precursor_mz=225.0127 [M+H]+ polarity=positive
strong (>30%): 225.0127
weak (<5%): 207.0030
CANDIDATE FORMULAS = C9H5FN2O2S (-0.7 ppm), C8H7ClF2O3 (+1.1 ppm), C11H9ClOS (-3.8 ppm), C5H8ClF3O4 (-4.0 ppm), C6H3F3N2O4 (+4.2 ppm); 10 CHNOPSFCl formulas within 5 ppm
FORMULA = C9H5FN2O2S
SMILES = O=C(O)c1csc(-c2ncccc2F)n1
NAME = 2-(3-fluoropyridin-2-yl)-1,3-thiazole-4-carboxylic acid
INSTRUMENT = Orbitrap ID-X
COLLISION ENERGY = NCE 20%
